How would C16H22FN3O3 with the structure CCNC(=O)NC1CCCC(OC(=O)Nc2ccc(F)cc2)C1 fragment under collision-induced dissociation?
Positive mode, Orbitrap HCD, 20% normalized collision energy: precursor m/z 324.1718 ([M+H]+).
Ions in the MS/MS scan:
169.134 -- 100 C9H17N2O+
156.046 -- 11 C7H7FNO2+
142.086 -- 6 C7H12NO2+
98.096 -- 32 C6H12N+
89.071 -- 17 C3H9N2O+
81.070 -- 6 C6H9+
56.049 -- 5 C3H6N+
46.065 -- 8 C2H8N+
